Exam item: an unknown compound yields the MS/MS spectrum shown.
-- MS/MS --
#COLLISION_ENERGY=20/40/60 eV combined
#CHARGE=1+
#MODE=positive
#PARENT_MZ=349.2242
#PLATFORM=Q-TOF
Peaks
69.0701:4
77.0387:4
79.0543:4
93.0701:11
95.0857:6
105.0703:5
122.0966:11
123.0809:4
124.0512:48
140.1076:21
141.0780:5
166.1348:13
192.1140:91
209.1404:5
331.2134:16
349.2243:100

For [M+H]+ the neutral molecule weighs 349.2242 - 1.0073 = 348.2169.
The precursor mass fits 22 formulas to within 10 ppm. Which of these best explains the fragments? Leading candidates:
C11H28N10OS +0.3 ppm, 63%
C18H28N4O3 +2.2 ppm, 100%
C12H29N8O2P +5.2 ppm, 63%
C11H25FN10O2 +6.7 ppm, 63%
C14H24N10O +10.0 ppm, 93%
The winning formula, C18H28N4O3, shows a +2.2 ppm deviation and RDBE 7.
How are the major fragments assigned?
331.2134 C18H27N4O2+, loss of water (H2O)
192.1140 C10H14N3O+, loss of C8H15NO2
166.1348 C9H16N3+, loss of C9H13NO3
141.0780 C5H9N4O+, loss of C13H20O2
140.1076 C8H14NO+, loss of C10H15N3O2
124.0512 C5H6N3O+, loss of C13H23NO2
122.0966 C8H12N+, loss of C10H17N3O3
95.0857 C7H11+, loss of C11H18N4O3
93.0701 C7H9+, loss of C11H20N4O3
Pretty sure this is Cn1cc(NC(=O)NCC2CC3CC2C(O)C3O)c(C2CCCC2)n1 - formula checks out as C18H28N4O3.
